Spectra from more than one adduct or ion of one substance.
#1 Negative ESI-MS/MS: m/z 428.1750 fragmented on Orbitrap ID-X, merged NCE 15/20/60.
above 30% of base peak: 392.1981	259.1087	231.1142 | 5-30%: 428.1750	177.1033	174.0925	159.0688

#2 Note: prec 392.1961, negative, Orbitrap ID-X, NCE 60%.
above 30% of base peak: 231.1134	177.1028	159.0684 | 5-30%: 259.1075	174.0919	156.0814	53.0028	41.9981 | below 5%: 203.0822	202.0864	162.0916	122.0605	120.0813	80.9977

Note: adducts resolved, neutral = 393.2056 from 428.1750 as [M+Cl]-, 393.2034 from 392.1961 as [M-H]-.
formula	C23H27N3O3
fragments	from the [M-H]- precursor, 231.1134 C13H15N2O2-, 177.1028 C10H13N2O-, 174.0919 C11H12NO-, 159.0684 C10H9NO-, 156.0814 C11H10N-
smiles	CCc1ccccc1N1CC(C(=O)Nc2ccc(CC(=O)N(C)C)cc2)CC1=O
